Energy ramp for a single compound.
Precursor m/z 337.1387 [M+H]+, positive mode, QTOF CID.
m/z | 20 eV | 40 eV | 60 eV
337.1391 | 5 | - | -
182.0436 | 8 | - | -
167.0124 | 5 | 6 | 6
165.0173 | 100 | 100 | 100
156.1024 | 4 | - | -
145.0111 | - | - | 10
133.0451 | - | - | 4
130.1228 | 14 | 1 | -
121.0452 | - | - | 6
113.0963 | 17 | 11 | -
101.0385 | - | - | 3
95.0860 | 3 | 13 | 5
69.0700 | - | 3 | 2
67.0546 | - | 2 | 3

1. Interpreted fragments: 165.0173 C9H6FS+; 145.0111 C9H5S+; 130.1228 C7H16NO+; 113.0963 C7H13O+; 95.0860 C7H11+
2. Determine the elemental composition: C17H21FN2O2S
3. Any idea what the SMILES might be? c12cc(F)ccc1sc(CNC(=O)NC(C)C1CCOCC1)c2
